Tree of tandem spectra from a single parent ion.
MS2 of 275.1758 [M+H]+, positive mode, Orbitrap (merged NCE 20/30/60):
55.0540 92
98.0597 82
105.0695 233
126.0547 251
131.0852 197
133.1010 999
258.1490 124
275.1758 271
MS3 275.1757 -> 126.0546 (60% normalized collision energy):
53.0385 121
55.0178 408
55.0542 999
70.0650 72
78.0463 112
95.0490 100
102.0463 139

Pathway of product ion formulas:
C16H23N2O2+ -(C10H15N)-> C6H8NO2+
{"formula": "C16H22N2O2", "smiles": "Cc1cccc(C)c1CCNC(=O)C1CCNC(=O)C1"}
